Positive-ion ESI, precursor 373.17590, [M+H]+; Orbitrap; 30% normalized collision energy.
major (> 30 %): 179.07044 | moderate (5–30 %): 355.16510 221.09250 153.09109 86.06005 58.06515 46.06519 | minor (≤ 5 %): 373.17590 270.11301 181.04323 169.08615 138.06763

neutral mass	372.1685
formula	C20H24N2O5
precursor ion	C20H25N2O5+
fragments	355.16510 C20H23N2O4+; 221.09250 C11H13N2O3+; 179.07044 C10H11O3+; 153.09109 C9H13O2+; 58.06515 C3H8N+
smiles	COc1cc(C(=O)Nc2cccc(OCC(=O)N(C)C)c2)cc(OC)c1C
